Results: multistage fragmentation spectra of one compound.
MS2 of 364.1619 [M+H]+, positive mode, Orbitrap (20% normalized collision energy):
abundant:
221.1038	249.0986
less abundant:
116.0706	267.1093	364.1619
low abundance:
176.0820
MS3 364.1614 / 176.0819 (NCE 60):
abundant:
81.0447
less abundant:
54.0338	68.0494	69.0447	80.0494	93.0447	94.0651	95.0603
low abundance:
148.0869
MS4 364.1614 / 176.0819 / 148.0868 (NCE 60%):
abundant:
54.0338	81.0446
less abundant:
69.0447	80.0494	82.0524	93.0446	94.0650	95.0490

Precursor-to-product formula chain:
C16H22N5O5+, minus C7H12N2O4 gives C9H10N3O+, minus CO gives C8H10N3+
Q: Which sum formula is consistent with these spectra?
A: C16H21N5O5
Q: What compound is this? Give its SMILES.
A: O=C1CCC(C(=O)NC(Cc2cnc[nH]2)C(=O)N2CCCC2C(=O)O)N1
Q: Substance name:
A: Pglu-his-pro
